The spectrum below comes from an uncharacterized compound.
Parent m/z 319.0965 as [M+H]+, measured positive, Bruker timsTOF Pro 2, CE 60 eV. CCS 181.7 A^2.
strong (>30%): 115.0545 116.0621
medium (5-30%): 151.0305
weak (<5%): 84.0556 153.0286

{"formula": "C15H15ClN4O2", "groups": "amide; benzene ring; pyrazole; aryl chloride", "smiles": "C1CC1(C(=O)NCC(=O)Nc1cn[nH]c1)c1cccc(Cl)c1", "name": "2-{[1-(3-chlorophenyl)cyclopropyl]formamido}-N-(1H-pyrazol-4-yl)acetamide"}
